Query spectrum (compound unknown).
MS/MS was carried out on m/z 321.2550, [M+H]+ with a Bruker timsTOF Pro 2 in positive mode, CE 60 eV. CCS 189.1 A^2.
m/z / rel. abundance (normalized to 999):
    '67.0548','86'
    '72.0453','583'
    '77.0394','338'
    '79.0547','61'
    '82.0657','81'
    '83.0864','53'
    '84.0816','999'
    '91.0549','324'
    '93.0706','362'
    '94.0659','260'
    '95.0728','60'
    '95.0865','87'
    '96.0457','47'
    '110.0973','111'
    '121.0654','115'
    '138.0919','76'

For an [M+H]+ ion, the uncharged species has mass 321.2550 - 1.0073 = 320.2477 Da.
Formula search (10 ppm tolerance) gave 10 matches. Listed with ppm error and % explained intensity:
C16H33FN2O3 +0.6 ppm, 46%
C12H32N8S +2.1 ppm, 41%
C19H32N2O2 +4.2 ppm, 100%
C16H36N2O2S -6.3 ppm, 45%
C12H29FN8O +9.0 ppm, 57%
Top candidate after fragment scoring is C19H32N2O2 at +4.2 ppm with RDBE 5.
Main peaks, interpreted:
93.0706 C7H9+, loss of C12H24N2O2
91.0549 C7H7+, loss of C12H26N2O2
84.0816 C5H10N+, loss of C14H23NO2; tetrahydropyridinium (piperidine type)
77.0394 C6H5+, loss of C13H28N2O2
72.0453 C3H6NO+, loss of C16H27NO
Structural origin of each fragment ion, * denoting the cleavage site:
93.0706 *C1C2CCC(C2)C1*
91.0549 *C1C2CCC(C2)C1*
84.0816 *C1CCN(*)CC1
This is 3-[4-(cyclopentylmethoxy)piperidine-1-carbonyl]bicyclo[2.2.1]heptan-2-amine (C19H32N2O2): NC1C2CCC(C2)C1C(=O)N1CCC(OCC2CCCC2)CC1
Stereochemistry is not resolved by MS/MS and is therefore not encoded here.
